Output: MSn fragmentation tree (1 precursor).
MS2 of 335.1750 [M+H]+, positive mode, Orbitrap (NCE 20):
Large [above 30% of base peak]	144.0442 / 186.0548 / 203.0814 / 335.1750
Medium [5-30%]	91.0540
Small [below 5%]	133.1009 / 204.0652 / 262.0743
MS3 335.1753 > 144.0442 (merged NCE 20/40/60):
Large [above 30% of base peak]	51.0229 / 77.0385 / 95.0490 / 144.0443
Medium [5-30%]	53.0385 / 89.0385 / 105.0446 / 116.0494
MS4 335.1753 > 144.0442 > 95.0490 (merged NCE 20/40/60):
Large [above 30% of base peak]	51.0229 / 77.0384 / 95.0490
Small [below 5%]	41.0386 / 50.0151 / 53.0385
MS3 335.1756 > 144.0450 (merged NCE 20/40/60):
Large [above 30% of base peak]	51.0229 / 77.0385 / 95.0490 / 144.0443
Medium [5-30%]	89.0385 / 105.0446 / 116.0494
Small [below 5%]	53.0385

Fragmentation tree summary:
C21H23N2O2+ -(C12H17NO)-> C9H6NO+
C21H23N2O2+ -(C12H17NO)-> C9H6NO+
1. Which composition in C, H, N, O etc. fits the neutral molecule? C21H22N2O2
2. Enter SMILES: Cc1onc(-c2ccccc2)c1C(=O)NC(C)CCc1ccccc1
3. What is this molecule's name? 5-methyl-3-phenyl-N-(4-phenylbutan-2-yl)-1,2-oxazole-4-carboxamide
